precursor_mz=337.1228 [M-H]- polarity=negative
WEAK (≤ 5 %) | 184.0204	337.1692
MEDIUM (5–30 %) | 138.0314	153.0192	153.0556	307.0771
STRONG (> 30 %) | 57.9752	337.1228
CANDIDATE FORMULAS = C16H22N2O4S (+0.1 ppm), C9H22N8O2S2 (-1.9 ppm), C10H23N6O3PS (+3.2 ppm), C19H21F3S (-4.5 ppm); 34 CHNOPSFCl formulas within 5 ppm
FORMULA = C16H22N2O4S
FRAGMENTS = 153.0556 C8H9O3-, 57.9752 CNS-
SMILES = C1CCCCN1C(=S)NC(=O)c1cc(OC)c(OC)c(OC)c1
INSTRUMENT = Orbitrap ID-X
COLLISION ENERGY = merged NCE 20/45/60
